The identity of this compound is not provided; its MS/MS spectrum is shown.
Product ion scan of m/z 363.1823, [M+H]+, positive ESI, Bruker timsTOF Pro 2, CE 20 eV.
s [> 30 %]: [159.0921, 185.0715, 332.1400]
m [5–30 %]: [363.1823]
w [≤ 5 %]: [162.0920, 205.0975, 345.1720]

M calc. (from [M+H]+): 363.1823 - 1.0073 = 362.1750 Da
Accurate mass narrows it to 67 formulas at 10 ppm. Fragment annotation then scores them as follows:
C12H24FN8O2P +1.8 ppm, 100%
C21H22N4O2 +2.1 ppm, 100%
C16H23ClN8 +4.4 ppm, 98%
Tied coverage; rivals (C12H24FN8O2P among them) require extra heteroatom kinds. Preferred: C21H22N4O2, +2.1 ppm, RDBE 13.
Can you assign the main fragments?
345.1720 C21H21N4O+, loss of water (H2O)
332.1400 C20H18N3O2+, loss of methylamine (CH5N)
185.0715 C11H9N2O+, loss of C10H14N2O
159.0921 C10H11N2+, loss of C11H12N2O2
Portions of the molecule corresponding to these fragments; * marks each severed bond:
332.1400 *C(=O)c1cccc(CCNC(=O)c2cn(C)nc2-c2ccccc2)c1
185.0715 *C(=O)c1cn(C)nc1-c1ccccc1
159.0921 *c1cn(C)nc1-c1ccccc1
The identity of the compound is CNC(=O)c1cccc(CCNC(=O)c2cn(C)nc2-c2ccccc2)c1, formula C21H22N4O2.
